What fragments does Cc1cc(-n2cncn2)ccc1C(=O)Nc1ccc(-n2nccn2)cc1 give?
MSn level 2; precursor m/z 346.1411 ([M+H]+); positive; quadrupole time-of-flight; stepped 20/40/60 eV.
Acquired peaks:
**intense (over 30%)** 186.0669 [C10H8N3O+] 346.1419 [C18H16N7O+]
**moderate (5 to 30%)** 104.0501 [C7H6N+] 131.0610 132.0465 [C8H6NO+] 158.0720 [C9H8N3+] 159.0636
**faint (up to 5%)** 77.0395 [C6H5+] 78.0348 89.0393 [C7H5+] 90.0467 [C7H6+] 160.0871 [C9H10N3+]
Ion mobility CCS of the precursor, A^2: 199.2
